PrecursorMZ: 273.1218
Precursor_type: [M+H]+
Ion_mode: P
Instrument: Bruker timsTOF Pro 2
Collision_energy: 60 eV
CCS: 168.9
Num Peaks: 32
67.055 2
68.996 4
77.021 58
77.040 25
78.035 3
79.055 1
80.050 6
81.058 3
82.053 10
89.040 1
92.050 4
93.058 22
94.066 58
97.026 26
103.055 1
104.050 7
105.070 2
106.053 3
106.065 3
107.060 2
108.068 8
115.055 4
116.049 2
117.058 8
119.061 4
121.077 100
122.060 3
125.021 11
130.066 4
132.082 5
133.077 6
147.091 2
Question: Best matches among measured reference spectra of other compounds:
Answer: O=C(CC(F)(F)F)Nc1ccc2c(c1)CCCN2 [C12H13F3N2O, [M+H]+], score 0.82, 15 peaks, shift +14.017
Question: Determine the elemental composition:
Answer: C13H15F3N2O
Question: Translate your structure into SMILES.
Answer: O=C(CCC(F)(F)F)Nc1ccc2c(c1)CCCN2
